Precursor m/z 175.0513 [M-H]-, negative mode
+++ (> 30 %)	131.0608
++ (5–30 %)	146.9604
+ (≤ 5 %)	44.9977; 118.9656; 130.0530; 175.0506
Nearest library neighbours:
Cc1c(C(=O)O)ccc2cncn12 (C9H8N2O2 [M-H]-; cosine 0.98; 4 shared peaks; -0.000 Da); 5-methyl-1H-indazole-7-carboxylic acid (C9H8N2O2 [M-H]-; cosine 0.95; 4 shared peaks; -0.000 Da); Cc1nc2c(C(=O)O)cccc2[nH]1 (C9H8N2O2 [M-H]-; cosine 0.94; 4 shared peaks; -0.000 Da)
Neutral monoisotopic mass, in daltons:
176.0586
Which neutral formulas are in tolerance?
C9H8N2O2 (0.0 ppm), C4H9ClN6 (+4.9 ppm)
Elemental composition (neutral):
C9H8N2O2
Identify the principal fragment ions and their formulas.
131.0608 C8H7N2-
List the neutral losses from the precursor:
CO2 (carbon dioxide) to 131.0608
Count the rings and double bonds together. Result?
7
Molecular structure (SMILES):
O=C(O)Cc1ccc2nc[nH]c2c1
Which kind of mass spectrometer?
Orbitrap ID-X
Which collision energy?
20% (normalized)
